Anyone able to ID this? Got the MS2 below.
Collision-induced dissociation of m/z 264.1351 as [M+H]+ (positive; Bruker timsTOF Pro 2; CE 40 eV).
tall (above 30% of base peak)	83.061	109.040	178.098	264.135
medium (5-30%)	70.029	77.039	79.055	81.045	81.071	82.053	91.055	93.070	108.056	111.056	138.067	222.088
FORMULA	C13H17N3O3
SMILES	Cn1cncc1C(=O)N1CC(C(=O)O)C(C2CC2)C1
